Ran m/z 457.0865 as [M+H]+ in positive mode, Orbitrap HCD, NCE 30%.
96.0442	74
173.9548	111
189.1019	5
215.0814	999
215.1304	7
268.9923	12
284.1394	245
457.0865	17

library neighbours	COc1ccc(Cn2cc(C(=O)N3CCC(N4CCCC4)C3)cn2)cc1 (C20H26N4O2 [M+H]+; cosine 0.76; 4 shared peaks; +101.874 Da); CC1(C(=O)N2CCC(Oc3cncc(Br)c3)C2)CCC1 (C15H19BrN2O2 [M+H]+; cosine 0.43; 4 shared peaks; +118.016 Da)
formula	C21H21BrN4O3
fragments	284.1394 C16H18N3O2+, 215.0814 C12H11N2O2+, 173.9548 C5H5BrNO+, 96.0442 C5H6NO+
smiles	COc1cccc(-c2cc(C(=O)N3CCC(Oc4ncccc4Br)C3)n(C)n2)c1
